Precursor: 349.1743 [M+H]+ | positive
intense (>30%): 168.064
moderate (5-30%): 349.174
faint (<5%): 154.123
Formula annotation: C16H23F3N2O3. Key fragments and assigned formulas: 168.064 C6H9F3NO+. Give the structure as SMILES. O=C(NC1C2CCOC2C12CCC2)C1COCCN1CC(F)(F)F. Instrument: Bruker timsTOF Pro 2. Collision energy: 20 eV. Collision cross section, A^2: 178.8.
